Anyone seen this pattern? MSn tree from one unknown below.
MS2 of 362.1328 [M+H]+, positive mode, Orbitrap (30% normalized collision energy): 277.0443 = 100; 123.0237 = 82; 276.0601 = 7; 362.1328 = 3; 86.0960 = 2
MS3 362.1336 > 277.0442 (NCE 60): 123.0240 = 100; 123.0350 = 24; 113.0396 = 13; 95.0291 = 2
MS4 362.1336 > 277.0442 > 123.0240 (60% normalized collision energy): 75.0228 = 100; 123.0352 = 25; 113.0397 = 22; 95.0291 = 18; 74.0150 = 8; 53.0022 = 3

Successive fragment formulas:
C18H21FN3O2S+ -(C5H11N)-> C13H10FN2O2S+ -(C6H6N2OS)-> C7H4FO+
{"formula": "C18H20FN3O2S", "smiles": "O=C(CCc1csc(NC(=O)c2ccc(F)cc2)n1)NC1CCCC1"}
